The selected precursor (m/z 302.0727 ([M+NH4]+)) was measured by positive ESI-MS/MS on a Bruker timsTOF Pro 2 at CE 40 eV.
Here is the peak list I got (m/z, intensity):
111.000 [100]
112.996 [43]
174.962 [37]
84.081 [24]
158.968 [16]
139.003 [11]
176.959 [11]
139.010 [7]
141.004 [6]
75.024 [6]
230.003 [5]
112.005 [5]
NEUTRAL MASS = 284.0386
CANDIDATE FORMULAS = C12H13ClN2O2S (+0.9 ppm), C12H7F3N2O3 (-7.0 ppm), C9H13FO7S (+8.0 ppm); 54 CHNOPSFCl formulas within 10 ppm
FORMULA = C12H13ClN2O2S
SMILES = CN(C1(C#N)CCC1)S(=O)(=O)c1ccccc1Cl
NAME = 2-chloro-N-(1-cyanocyclobutyl)-N-methylbenzene-1-sulfonamide
